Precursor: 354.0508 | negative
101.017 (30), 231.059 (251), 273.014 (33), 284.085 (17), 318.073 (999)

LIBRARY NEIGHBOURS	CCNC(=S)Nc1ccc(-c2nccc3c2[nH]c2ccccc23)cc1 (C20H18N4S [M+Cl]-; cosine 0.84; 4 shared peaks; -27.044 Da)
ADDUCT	[M+Cl]-
CANDIDATE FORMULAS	C15H17N3OS2 (+0.3 ppm), C11H20ClF2NO3S (-2.0 ppm), C13H19FNO3PS (+2.1 ppm), C10H17F4N3S2 (+4.4 ppm); 32 CHNOPSFCl formulas within 5 ppm
FORMULA	C15H17N3OS2
FRAGMENTS	318.073 C15H16N3OS2-
RDBE	9
SMILES	CCNC(=S)NNC(=O)c1csc(C)c1-c1ccccc1
NAME	N-ethyl-2-[(5-methyl-4-phenyl-3-thienyl)carbonyl]hydrazinecarbothioamide
INSTRUMENT	Orbitrap ID-X
COLLISION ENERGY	NCE 20
